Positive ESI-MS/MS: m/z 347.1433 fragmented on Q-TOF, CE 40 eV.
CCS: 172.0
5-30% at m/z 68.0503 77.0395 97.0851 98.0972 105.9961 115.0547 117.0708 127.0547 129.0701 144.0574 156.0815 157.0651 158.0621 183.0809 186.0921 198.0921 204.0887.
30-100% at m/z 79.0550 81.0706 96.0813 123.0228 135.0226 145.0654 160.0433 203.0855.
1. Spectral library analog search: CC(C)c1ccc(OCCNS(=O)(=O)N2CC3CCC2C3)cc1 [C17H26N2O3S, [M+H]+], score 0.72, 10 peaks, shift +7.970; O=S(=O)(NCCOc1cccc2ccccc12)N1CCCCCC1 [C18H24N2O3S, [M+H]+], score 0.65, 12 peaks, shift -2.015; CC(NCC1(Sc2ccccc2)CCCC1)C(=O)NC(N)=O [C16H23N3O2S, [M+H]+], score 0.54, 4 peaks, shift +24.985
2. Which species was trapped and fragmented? [M+H]+
3. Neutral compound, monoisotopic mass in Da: 346.1351
4. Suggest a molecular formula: C18H22N2O3S
5. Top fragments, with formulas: 160.0433 C6H10NO2S+; 156.0815 C11H10N+; 145.0654 C10H9O+; 144.0574 C10H8O+; 123.0228 C10H3+; 96.0813 C6H10N+; 81.0706 C6H9+; 79.0550 C6H7+
6. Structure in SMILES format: O=S(=O)(NCCOc1cccc2ccccc12)N1CC2CCC1C2
7. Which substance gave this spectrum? N-[2-(naphthalen-1-yloxy)ethyl]-2-azabicyclo[2.2.1]heptane-2-sulfonamide
